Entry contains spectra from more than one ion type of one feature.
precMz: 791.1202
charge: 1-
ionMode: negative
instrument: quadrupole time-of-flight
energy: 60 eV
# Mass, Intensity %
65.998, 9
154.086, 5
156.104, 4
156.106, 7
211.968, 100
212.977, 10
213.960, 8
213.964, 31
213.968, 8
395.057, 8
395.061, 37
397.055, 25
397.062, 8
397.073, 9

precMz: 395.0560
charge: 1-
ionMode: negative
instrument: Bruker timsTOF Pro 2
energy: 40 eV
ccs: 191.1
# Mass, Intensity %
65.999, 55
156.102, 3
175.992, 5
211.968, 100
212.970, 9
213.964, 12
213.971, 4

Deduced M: 396.0637 from 791.1202 as [2M-H]-; 396.0633 from 395.0560 as [M-H]-.
Formula: C18H18Cl2N2O4
Fragments: from the [M-H]- precursor, 211.968 C9H4Cl2NO-; 175.992 C9H3ClNO-; 156.102 C8H14NO2-; 65.999 C3NO-
Smiles: O=C(O)CCC1CCN(C(=O)c2cc(-c3c(Cl)cccc3Cl)on2)CC1
